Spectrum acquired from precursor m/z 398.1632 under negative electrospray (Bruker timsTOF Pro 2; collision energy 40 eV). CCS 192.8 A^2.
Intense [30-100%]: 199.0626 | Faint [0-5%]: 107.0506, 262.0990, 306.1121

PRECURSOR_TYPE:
[M-H]-
Formula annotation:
C23H21N5O2
Identify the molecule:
N-[4-(3-methyl-1H-1,2,4-triazol-5-yl)phenyl]-2-{3-[(pyridin-3-yl)methoxy]phenyl}acetamide
What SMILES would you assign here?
Cc1n[nH]c(-c2ccc(NC(=O)Cc3cccc(OCc4cccnc4)c3)cc2)n1
